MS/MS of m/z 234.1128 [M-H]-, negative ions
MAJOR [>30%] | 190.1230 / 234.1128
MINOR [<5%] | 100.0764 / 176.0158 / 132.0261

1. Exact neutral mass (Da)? 235.1208
2. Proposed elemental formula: C13H17NO3
3. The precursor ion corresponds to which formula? C13H16NO3-
4. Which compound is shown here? 4-[(2,2-DIMETHYLPROPANAMIDO)METHYL]BENZOIC ACID
5. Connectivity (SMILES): c1cc(CNC(=O)C(C)(C)C)ccc1C(=O)O
6. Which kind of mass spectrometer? Orbitrap ID-X
7. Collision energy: NCE 20
